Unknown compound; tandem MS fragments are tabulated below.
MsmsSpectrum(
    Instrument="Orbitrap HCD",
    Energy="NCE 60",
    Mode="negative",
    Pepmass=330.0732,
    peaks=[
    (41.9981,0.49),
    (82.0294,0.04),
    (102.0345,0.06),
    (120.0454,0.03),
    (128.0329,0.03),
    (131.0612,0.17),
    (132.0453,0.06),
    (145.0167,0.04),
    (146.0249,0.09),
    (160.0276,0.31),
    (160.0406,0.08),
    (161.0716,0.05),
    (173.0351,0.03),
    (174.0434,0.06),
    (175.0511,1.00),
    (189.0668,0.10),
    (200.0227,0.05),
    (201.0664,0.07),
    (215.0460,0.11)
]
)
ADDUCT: [M-H]-
FORMULA: C15H13N3O6
RDBE: 11
SMILES: O=C(O)CNc1cccc2c1C(=O)N(C1CCC(=O)NC1=O)C2=O
NAME: Thalidomide-NH-CH2-COOH
